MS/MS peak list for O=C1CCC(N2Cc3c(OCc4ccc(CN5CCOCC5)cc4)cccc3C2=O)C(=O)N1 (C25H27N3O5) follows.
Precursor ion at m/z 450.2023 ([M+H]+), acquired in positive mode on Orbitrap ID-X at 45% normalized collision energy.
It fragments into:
- Abundant: 104.062 [C8H8+] / 186.091 [C12H12NO+] / 209.096 [C15H13O+] / 235.076 [C16H11O2+] / 252.102 [C16H14NO2+]
- Less abundant: 86.060 [C4H8NO+] / 105.070 [C8H9+] / 190.123 [C12H16NO+] / 191.131 [C12H17NO+] / 224.107 [C15H14NO+] / 290.118 [C19H16NO2+] / 335.139 [C20H19N2O3+] / 363.134 [C21H19N2O4+]
- Low abundance: 84.044 [C4H6NO+] / 88.076 [C4H10NO+] / 91.054 [C7H7+] / 148.039 [C8H6NO2+] / 181.101 [C14H13+] / 207.081 [C15H11O+] / 270.113
